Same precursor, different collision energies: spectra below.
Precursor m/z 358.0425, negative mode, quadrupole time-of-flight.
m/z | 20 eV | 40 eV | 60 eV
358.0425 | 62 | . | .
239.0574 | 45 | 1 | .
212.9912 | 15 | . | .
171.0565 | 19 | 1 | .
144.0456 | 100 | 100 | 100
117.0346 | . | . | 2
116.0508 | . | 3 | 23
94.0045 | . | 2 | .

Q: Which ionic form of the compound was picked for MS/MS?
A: [M-H]-
Q: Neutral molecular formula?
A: C15H13N5O2S2
Q: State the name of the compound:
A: N-[5-(ethylsulfanyl)-1,3,4-thiadiazol-2-yl]-4-oxo-1-phenyl-1,4-dihydropyridazine-3-carboxamide
Q: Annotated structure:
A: CCSc1nnc(NC(=O)c2nn(-c3ccccc3)ccc2=O)s1
